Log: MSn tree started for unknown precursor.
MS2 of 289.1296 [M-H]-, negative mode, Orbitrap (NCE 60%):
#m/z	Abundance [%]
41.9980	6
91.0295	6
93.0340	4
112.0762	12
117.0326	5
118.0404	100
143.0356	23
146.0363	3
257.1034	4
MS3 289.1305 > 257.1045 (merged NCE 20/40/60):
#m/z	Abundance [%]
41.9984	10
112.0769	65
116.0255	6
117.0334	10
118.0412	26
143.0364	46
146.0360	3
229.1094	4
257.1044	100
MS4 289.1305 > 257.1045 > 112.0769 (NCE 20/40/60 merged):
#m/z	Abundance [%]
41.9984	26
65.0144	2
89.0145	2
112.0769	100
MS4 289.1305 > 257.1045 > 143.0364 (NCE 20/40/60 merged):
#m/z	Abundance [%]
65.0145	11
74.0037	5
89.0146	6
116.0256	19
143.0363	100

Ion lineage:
C14H17N4O3- -(CH4O)-> C13H13N4O2- -(C7H3N3O)-> C6H10NO-
C14H17N4O3- -(CH4O)-> C13H13N4O2- -(C6H10O2)-> C7H3N4-
Assigned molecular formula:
C14H18N4O3
SMILES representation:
c1cnc2nc[nH]c2c1C(=O)NCCC(C)(C)C(=O)OC
